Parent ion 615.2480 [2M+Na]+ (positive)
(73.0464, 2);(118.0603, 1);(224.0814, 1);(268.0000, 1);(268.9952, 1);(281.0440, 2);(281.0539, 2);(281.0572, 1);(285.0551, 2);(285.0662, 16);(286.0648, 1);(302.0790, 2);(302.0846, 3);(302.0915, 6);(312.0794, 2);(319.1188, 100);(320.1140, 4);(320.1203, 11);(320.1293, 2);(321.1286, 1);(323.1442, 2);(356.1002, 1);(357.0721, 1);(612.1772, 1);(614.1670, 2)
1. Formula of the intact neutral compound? C13H17FN4O3
2. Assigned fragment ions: 302.0915 C13H14FN3NaO3+
3. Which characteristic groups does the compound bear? amide; urea; benzene ring; aryl fluoride
4. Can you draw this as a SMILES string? c1(CCCNC(=O)NC(C(N)=O)C(N)=O)cccc(F)c1
5. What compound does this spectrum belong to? 2-({[3-(3-fluorophenyl)propyl]carbamoyl}amino)propanediamide
6. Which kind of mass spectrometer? Bruker timsTOF Pro 2
7. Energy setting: 20/40/60 eV combined
